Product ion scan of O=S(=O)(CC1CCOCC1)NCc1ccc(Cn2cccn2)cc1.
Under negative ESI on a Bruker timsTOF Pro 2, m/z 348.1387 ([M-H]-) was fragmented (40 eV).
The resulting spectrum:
63.963 (100) [O2S-]  250.065 (44) [C11H12N3O2S-]  348.139 (38) [C17H22N3O3S-]  157.077 (22) [C10H9N2-]  64.971 (20) [HO2S-]  163.043 (20) [C6H11O3S-]  67.030 (13) [C3H3N2-]  116.051 (10) [C8H6N-]  163.050 (6)  104.051 (2) [C7H6N-]  79.030 (2) [C4H3N2-]
Collision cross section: 192.3
